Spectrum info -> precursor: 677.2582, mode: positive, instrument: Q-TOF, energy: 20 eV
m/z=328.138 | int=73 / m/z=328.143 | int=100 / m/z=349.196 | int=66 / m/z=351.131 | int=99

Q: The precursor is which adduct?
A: [2M+Na]+
Q: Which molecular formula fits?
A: C16H17N5O3
